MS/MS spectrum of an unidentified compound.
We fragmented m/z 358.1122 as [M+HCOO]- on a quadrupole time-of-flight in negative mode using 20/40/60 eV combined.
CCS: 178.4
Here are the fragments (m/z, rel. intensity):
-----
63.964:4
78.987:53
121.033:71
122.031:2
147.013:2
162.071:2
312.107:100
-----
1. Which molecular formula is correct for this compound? C15H20FNO3S
2. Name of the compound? N-{[1-(3-fluorophenyl)cyclopropyl]methyl}-2-(propane-1-sulfonyl)acetamide
3. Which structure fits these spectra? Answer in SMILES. C(C)CS(=O)(=O)CC(=O)NCC1(c2cccc(F)c2)CC1
